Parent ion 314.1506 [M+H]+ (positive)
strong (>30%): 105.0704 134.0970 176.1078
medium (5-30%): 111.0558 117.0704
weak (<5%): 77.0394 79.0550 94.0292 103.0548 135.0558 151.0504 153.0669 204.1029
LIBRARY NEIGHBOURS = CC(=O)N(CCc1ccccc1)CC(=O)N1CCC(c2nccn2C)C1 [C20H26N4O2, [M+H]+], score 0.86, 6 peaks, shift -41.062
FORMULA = C17H19N3O3
FRAGMENTS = 176.1078 C11H14NO+, 134.0970 C9H12N+, 117.0704 C9H9+, 111.0558 C5H7N2O+, 105.0704 C8H9+
DIAGNOSTIC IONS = 77.0394 = phenyl
SMILES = CC(=O)N(CCc1ccccc1)CC(=O)Nc1ncccc1O
INSTRUMENT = Bruker timsTOF Pro 2
COLLISION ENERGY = 40 eV
CCS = 167.0
